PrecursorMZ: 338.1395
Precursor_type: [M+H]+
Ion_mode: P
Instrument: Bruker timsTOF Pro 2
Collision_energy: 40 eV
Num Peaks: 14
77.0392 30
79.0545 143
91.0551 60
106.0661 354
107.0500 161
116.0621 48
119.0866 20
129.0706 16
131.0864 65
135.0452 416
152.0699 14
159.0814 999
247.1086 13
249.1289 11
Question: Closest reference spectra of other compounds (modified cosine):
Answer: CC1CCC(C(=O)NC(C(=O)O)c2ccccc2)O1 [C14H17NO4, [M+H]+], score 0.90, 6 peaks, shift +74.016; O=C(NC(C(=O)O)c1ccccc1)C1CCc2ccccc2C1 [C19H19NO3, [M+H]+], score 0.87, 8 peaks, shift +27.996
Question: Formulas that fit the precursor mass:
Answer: C20H19NO4 (+2.4 ppm), C18H21F2NOS (+3.1 ppm), C11H22F3NO7 (-7.8 ppm); 56 CHNOPSFCl formulas within 10 ppm
Question: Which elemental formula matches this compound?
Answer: C20H19NO4
Question: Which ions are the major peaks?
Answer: 159.0814 C11H11O+; 135.0452 C8H7O2+; 107.0500 C7H7O+; 106.0661 C7H8N+; 79.0545 C6H7+
Question: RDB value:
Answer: 12
Question: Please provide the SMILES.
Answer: Cc1ccc2c(CC(=O)NC(C(=O)O)c3ccccc3)coc2c1C
